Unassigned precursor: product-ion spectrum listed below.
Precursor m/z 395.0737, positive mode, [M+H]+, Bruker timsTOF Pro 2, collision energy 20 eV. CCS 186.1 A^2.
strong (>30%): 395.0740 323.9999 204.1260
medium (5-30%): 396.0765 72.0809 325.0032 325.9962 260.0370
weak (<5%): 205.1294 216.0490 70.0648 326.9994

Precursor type [M+H]+; M(neutral) = 395.0737 - 1.0073 = 394.0664 Da.
formula_candidates=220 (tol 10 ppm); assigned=C17H18N2O5S2; error=+1.8 ppm; rdbe=10
Product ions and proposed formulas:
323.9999 C13H10NO5S2+, loss of pyrrolidine (C4H9N)
204.1260 C12H16N2O+, loss of C5H3O4S2
72.0809 C4H10N+, loss of C13H9NO5S2
Fragments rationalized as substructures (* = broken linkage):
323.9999 *C(=O)c1cccc(C)c1NS(=O)(=O)c1csc(C(=O)O)c1
204.1260 *Nc1c(C)cccc1C(=O)N1CCCC1
72.0809 *N1CCCC1
Conclusion: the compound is Cc1cccc(C(=O)N2CCCC2)c1NS(=O)(=O)c1csc(C(=O)O)c1, formula C17H18N2O5S2.
